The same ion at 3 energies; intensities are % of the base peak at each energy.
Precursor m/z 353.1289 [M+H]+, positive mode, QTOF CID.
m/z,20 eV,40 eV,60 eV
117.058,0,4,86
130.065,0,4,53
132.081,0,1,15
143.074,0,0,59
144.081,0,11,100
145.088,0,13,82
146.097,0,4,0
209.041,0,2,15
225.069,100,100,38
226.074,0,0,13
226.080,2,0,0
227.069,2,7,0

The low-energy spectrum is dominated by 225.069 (C10H13N2O2S+), the high-energy spectrum by 144.081 (C10H10N+).
Question: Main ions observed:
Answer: 225.069 C10H13N2O2S+, 145.088 C10H11N+, 144.081 C10H10N+, 143.074 C10H9N+, 132.081 C9H10N+, 130.065 C9H8N+
Question: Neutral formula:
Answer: C15H20N4O4S
Question: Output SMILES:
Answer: c1cc2c(cc1S(N)(=O)=O)N(Cc1nc(CCOC)no1)CCC2
